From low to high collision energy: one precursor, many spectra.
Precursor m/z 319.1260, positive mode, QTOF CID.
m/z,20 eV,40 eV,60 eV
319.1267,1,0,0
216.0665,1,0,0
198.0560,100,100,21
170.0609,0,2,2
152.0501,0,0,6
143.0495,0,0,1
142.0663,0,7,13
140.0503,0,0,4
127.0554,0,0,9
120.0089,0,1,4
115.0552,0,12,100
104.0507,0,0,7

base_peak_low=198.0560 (C12H8NO2+); base_peak_high=115.0552 (C6H8FO+)
Fragmented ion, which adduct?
[M+H]+
Assigned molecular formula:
C17H16F2N2O2
2D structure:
O=C(c1ccc(-c2ccccc2)[nH]c1=O)N(CC(F)F)C1CC1
